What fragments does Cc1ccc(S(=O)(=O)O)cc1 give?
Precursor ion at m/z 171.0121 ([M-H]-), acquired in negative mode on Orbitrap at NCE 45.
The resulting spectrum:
strong (> 30 %) | 79.9570 [O3S-], 107.0499
medium (5–30 %) | 171.0120 [C7H7O3S-]
